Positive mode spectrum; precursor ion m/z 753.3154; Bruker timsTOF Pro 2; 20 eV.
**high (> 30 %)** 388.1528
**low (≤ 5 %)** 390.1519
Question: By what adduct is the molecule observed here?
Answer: [2M+Na]+
Question: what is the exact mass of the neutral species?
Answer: 365.1627
Question: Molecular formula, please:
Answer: C22H23NO4
